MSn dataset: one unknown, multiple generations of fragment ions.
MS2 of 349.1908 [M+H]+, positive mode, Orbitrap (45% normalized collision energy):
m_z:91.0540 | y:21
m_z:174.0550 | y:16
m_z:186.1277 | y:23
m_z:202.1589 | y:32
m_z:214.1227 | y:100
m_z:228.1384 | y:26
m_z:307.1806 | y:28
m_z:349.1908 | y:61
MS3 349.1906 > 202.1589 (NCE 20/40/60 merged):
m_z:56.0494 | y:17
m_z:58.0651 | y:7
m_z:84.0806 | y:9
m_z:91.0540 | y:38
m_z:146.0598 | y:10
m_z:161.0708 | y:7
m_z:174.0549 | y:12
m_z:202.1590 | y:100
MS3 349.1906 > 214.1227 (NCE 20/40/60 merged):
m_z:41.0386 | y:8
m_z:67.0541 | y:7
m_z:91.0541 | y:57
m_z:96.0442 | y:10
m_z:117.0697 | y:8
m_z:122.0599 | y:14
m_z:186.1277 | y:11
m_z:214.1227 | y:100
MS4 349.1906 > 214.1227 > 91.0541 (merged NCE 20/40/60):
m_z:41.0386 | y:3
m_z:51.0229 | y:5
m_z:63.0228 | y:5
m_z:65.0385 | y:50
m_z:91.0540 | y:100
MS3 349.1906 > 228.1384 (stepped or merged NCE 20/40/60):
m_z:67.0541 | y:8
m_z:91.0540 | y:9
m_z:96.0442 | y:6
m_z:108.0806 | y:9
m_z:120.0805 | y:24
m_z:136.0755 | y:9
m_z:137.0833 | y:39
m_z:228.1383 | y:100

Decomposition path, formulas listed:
C22H25N2O2+ -(C8H5NO2)-> C14H20N+
C22H25N2O2+ -(C8H9NO)-> C14H16NO+ -(C7H9NO)-> C7H7+
C22H25N2O2+ -(C7H7NO)-> C15H18NO+
{"formula": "C22H24N2O2", "smiles": "C1CN(C2CC(=O)N(c3ccccc3)C2=O)CCC1Cc1ccccc1", "name": "3-(4-benzylpiperidin-1-yl)-1-phenylpyrrolidine-2,5-dione"}
